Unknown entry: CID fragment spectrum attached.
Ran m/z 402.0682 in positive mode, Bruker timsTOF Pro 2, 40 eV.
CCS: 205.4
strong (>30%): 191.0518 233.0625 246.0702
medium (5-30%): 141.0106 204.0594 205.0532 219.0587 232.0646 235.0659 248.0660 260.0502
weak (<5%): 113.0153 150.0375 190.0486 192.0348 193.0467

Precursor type [M+H]+; M(neutral) = 402.0682 - 1.0073 = 401.0609 Da.
Mass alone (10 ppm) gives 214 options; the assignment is C19H16ClN3O3S, error +2.1 ppm, RDBE 13.
Fragment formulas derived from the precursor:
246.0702 C12H12N3OS+, loss of C7H5ClO2
219.0587 C11H11N2OS+, loss of C8H6ClNO2
204.0594 C10H10N3S+, loss of C9H7ClO3
141.0106 C7H6ClO+, loss of C12H11N3O2S
113.0153 C6H6Cl+, loss of C13H11N3O3S
Compound: CC(=O)Nc1ccc(-c2csc(NC(=O)COc3ccc(Cl)cc3)n2)cc1; Formula: C19H16ClN3O3S
